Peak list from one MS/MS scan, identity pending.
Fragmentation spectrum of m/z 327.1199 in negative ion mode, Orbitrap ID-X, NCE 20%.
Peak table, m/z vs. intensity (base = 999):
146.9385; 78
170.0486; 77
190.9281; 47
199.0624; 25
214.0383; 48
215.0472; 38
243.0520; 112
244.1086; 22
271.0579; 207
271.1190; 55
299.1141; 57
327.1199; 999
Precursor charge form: [M-H]-. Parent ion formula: C15H15N6O3-. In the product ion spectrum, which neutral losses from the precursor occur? C4H8 (butene) to 271.0579. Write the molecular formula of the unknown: C15H16N6O3. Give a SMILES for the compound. c1cn(-c2c[nH]n(-c3ccc(C(=O)OC(C)(C)C)cn3)c2=O)nn1. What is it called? IOX4.
